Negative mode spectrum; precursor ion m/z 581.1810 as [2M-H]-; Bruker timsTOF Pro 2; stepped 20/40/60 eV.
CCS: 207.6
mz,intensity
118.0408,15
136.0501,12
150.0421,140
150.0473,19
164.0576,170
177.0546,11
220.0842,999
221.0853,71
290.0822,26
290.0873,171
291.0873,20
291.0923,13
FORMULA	C10H12F3N5O2
SMILES	CCC(O)(Cn1cnc2c(nnn2C)c1=O)C(F)(F)F
